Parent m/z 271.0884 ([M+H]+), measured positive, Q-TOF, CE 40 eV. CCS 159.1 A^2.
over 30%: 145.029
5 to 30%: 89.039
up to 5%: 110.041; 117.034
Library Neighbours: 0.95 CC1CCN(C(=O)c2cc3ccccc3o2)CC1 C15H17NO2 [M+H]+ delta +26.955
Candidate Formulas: C17H15ClO (-0.1 ppm), C15H11FN2O2 (+2.5 ppm), C8H16F2N4S2 (+9.9 ppm); 29 CHNOPSFCl formulas within 10 ppm
Formula: C15H11FN2O2
Groups: amide, benzene ring, pyridine, furan, aryl fluoride
Smiles: O=C(NCc1ncccc1F)c1coc2ccccc12
